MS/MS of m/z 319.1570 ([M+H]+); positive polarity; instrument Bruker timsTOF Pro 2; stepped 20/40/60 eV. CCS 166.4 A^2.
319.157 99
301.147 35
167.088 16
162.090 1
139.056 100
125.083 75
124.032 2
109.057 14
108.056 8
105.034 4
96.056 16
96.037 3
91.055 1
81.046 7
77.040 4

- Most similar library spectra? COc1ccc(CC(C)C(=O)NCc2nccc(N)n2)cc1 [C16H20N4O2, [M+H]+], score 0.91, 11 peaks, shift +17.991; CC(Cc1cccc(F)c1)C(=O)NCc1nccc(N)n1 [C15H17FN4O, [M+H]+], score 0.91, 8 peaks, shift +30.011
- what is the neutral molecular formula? C16H19FN4O2
- Formula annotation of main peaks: 301.147 C16H18FN4O+; 167.088 C10H12FO+; 139.056 C8H8FO+
- Losses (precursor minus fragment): H2O (water) to 301.147
- Sum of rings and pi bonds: 9
- Putative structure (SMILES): COc1ccc(CC(C)C(=O)NCc2nccc(N)n2)cc1F
